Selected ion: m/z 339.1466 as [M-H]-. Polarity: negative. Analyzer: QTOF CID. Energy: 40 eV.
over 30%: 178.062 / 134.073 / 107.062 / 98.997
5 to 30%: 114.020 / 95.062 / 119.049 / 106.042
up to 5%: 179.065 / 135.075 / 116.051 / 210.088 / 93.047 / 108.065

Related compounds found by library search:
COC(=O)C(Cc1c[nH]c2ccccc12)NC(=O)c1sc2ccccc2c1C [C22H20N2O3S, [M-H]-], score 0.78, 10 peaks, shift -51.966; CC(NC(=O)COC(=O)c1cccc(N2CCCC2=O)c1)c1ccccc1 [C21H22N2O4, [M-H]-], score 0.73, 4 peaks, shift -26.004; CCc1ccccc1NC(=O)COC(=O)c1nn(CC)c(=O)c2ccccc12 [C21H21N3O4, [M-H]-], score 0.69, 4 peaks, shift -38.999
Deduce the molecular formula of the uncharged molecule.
C18H20N4O3
Peak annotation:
178.062 C8H8N3O2-; 134.073 C7H8N3-; 107.062 C6H7N2-
Translate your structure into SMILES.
COC(=O)C(Cc1c[nH]c2ccccc12)NC(=O)c1cc(C)nn1C
